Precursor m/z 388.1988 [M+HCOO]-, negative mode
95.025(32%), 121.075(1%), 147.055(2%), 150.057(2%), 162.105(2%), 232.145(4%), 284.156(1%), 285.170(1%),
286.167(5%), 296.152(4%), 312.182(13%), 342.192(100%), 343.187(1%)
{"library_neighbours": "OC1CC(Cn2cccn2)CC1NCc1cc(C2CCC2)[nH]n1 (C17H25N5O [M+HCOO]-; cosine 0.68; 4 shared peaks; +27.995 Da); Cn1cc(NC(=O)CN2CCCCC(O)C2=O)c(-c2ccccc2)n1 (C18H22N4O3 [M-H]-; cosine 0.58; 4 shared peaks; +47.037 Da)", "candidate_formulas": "C18H25N5O2 (-0.7 ppm), C11H30FN7S2 (+5.2 ppm), C16H24F3N5 (+6.5 ppm); 27 CHNOPSFCl formulas within 10 ppm", "formula": "C18H25N5O2", "fragments": "342.192 C18H24N5O2-; 312.182 C17H22N5O-; 95.025 C4H3N2O-", "smiles": "Cn1nccc1C1CCN(C(=O)C2CCCOC2c2cn[nH]c2)CC1", "instrument": "Bruker timsTOF Pro 2", "collision_energy": "40 eV", "ccs": "193.2"}
